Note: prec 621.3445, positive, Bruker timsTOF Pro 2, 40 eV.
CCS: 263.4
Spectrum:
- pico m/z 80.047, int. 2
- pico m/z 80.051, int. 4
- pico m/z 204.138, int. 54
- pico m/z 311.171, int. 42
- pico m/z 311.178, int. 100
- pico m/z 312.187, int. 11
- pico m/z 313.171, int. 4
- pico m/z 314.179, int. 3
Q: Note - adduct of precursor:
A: [2M+H]+
Q: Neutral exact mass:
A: 310.1681
Q: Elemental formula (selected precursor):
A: C38H45N4O4+
Q: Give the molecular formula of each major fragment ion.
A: 204.138 C13H18NO+, 80.051 C5H6N+
Q: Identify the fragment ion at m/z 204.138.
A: C13H18NO+
Q: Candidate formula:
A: C19H22N2O2
Q: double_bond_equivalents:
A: 10
Q: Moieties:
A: amide; methoxy; benzene ring; pyridine
Q: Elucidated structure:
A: COc1ccc(C2CCCCCN2C(=O)c2ccncc2)cc1
